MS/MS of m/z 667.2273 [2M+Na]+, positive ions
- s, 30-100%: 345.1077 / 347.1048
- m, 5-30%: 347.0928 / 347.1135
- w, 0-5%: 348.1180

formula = C15H19ClN4O2
instrument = Bruker timsTOF Pro 2
collision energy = 20 eV
ccs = 242.2
